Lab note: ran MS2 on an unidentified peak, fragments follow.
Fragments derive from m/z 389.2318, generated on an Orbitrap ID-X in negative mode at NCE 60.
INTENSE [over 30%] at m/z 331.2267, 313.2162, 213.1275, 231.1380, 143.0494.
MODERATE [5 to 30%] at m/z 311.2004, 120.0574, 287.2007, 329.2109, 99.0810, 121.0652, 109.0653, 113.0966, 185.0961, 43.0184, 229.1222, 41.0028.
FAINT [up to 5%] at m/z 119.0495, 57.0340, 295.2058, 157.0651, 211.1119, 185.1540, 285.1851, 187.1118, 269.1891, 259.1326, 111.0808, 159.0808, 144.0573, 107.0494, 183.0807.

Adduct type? [M-H]-
How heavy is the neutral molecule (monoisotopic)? 390.2406
Interpreted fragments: 331.2267 C21H31O3-; 313.2162 C21H29O2-; 213.1275 C15H17O-
Formula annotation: C23H34O5
What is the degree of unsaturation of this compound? 7
Class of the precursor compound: Benzene and substituted derivatives / Phenoxyacetic acid derivatives
Key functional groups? carboxylic acid, alcohol, benzene ring
Elucidated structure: CCCCCC(O)CCC1C(O)CC2Cc3c(cccc3OCC(=O)O)CC21
Q: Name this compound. Treprostinil
